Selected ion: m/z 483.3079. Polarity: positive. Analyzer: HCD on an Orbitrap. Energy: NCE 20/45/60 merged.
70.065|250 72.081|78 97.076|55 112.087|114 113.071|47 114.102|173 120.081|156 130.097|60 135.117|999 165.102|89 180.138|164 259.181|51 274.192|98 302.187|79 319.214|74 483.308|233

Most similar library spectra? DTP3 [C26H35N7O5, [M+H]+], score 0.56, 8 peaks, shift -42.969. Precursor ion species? [M+H]+. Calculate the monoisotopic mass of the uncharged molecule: 482.3005. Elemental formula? C26H38N6O3. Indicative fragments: 120.081 = phenylalanine immonium. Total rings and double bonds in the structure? 11. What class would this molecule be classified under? Amino acids, peptides, and analogues. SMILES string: C12CC3CC(C1)CC(C(=O)NC(CCCN=C(N)N)C(=O)NC(Cc1ccccc1)C(N)=O)(C3)C2.
